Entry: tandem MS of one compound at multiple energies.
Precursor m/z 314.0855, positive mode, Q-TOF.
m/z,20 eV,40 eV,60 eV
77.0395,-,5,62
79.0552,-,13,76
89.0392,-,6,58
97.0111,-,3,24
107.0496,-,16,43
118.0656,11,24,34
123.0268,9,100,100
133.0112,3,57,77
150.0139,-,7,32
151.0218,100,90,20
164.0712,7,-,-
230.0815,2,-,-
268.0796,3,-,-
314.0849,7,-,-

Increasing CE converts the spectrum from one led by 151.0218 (C8H7OS+) to one led by 123.0268 (C7H7S+).
Question: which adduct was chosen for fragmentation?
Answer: [M+H]+
Question: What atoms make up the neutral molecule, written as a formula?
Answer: C17H15NO3S
Question: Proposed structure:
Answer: C1C(C(=O)N2CC(C(=O)O)c3ccccc32)C1c1ccsc1
Question: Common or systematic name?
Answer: rac-1-[(1R,2R)-2-(thiophen-3-yl)cyclopropanecarbonyl]-2,3-dihydro-1H-indole-3-carboxylic acid
